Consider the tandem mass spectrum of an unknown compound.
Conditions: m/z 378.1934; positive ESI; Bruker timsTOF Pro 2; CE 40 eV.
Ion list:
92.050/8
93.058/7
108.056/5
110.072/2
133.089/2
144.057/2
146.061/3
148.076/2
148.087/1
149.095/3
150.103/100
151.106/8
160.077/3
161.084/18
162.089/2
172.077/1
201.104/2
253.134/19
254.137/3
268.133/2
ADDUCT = [M+H]+
FORMULA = C21H23N5O2
SMILES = Cn1cc(N2CCCC(Nc3cccc(OCc4cccnc4)c3)C2=O)cn1
NAME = 1-(1-methyl-1H-pyrazol-4-yl)-3-({3-[(pyridin-3-yl)methoxy]phenyl}amino)piperidin-2-one
